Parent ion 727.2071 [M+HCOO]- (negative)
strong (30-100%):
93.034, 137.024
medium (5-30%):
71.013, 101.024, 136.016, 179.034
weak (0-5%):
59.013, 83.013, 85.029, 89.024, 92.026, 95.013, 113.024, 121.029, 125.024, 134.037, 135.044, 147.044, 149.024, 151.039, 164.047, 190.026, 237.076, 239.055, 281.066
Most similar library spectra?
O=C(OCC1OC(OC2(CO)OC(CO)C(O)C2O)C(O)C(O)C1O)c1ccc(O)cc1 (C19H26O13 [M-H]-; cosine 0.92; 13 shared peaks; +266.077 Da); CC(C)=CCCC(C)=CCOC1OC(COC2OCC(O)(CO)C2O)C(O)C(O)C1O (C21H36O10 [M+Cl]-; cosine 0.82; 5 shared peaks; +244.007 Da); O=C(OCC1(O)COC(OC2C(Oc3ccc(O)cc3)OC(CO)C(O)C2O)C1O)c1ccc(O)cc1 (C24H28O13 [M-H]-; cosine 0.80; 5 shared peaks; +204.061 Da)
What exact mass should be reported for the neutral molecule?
682.2109
Which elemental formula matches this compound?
C31H38O17
Key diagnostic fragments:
179.034 = caffeate; 113.024 = hexuronic-acid or hexose ring fragment; 59.013 = acetate or sugar cross-ring ion
Structure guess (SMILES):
COc1cc(C=CC(=O)OC2C(O)C(CO)OC2(CO)OC2OC(COC(=O)c3ccc(O)cc3)C(O)C(O)C2O)cc(OC)c1OC
What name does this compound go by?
Tenuifoliside A
Instrument:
Orbitrap ID-X
Which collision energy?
NCE 60
